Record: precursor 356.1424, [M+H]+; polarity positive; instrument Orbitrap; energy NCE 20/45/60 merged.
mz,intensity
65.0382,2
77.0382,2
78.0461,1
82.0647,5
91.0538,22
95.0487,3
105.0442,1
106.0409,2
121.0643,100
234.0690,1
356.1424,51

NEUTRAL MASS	355.1354
FORMULA	C19H21N3O2S
GROUPS	methoxy, tertiary amine, benzene ring, piperidine, thiophene
SMILES	c1(-c2ccsc2)nnc(C2CCN(Cc3cccc(OC)c3)CC2)o1
